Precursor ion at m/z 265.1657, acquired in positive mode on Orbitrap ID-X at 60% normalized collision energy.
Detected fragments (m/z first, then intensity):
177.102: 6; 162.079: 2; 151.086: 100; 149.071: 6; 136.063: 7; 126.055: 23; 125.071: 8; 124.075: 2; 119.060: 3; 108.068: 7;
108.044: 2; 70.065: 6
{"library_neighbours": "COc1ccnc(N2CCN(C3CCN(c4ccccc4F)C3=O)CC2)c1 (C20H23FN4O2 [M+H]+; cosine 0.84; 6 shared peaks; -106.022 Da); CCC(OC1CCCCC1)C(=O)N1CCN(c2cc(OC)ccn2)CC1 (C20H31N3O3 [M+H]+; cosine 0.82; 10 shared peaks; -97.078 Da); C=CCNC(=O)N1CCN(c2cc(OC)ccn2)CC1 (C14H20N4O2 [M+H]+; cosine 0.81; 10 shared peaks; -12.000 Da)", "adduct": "[M+H]+", "formula": "C13H20N4O2", "fragments": "151.086 C8H11N2O+, 136.063 C7H8N2O+, 125.071 C6H9N2O+, 108.068 C6H8N2+, 70.065 C4H8N+", "smiles": "CCNC(=O)N1CCN(c2cc(OC)ccn2)CC1"}
